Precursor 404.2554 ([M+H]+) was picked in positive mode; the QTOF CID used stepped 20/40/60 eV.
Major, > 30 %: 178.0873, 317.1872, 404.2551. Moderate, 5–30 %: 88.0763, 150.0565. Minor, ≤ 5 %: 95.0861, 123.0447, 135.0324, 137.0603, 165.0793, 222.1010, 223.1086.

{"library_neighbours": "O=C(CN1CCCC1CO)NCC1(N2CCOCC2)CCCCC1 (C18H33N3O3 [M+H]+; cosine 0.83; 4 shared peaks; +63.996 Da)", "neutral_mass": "403.2471", "candidate_formulas": "C21H38ClNO4 (-2.0 ppm), C22H33N3O4 (+2.5 ppm), C15H30FN9O3 (+6.3 ppm), C19H34F5NO2 (-7.1 ppm), C18H35FN5O2P (-7.7 ppm); 44 CHNOPSFCl formulas within 10 ppm", "formula": "C22H33N3O4", "fragments": "317.1872 C18H25N2O3+, 178.0873 C10H12NO2+, 165.0793 C9H11NO2+, 150.0565 C8H8NO2+, 88.0763 C4H10NO+", "neutral_losses": "C4H9NO (morpholine) to 317.1872", "smiles": "COc1ccc2c(c1)N(CC(=O)NCC1(N3CCOCC3)CCCCC1)CCO2"}
